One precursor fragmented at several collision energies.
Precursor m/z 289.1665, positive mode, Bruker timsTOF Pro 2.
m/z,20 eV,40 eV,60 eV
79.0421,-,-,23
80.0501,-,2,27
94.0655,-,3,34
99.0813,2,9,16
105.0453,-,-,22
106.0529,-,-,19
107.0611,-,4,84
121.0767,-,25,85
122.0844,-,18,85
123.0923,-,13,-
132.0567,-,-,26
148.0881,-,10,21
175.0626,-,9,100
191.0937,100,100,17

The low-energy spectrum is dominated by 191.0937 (C9H11N4O+), the high-energy spectrum by 175.0626 (C8H7N4O+).
What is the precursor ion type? [M+H]+
Product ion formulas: 191.0937 C9H11N4O+; 175.0626 C8H7N4O+; 123.0923 C7H11N2+; 122.0844 C7H10N2+; 121.0767 C7H9N2+; 107.0611 C6H7N2+; 106.0529 C6H6N2+; 105.0453 C6H5N2+
What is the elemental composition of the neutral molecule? C15H20N4O2
Molecular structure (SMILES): COC1(c2noc(-c3cncc(N(C)C)c3)n2)CCCC1
